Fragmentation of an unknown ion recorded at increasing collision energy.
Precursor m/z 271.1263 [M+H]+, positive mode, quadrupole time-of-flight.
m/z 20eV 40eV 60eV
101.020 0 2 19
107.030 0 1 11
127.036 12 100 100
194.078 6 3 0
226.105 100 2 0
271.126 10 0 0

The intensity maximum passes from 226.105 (C12H14F2NO+) at low energy to 127.036 (C7H5F2+) at high energy.
1. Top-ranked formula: C13H16F2N2O2
2. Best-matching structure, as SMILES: COC1CC(C(N)=O)N(Cc2ccc(F)c(F)c2)C1
3. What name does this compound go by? (2S,4S)-1-[(3,4-difluorophenyl)methyl]-4-methoxypyrrolidine-2-carboxamide
